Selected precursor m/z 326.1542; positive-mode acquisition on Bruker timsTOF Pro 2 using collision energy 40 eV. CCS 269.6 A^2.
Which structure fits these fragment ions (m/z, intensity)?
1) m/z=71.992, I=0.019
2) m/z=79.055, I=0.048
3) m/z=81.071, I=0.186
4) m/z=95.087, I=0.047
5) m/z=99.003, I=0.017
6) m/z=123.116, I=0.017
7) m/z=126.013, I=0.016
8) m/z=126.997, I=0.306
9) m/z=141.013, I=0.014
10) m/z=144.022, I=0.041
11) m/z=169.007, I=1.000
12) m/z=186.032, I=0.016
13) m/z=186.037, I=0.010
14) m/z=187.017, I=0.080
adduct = [M+H]+
neutral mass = 325.1460
precursor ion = C15H24N3O3S+
fragments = 169.007 C6H5N2O2S+; 126.997 C4H3N2OS+; 95.087 C7H11+; 81.071 C6H9+; 79.055 C6H7+
formula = C15H23N3O3S
smiles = CC(=O)Nc1nc(C(=O)NC(CCO)C2CCCCC2)cs1
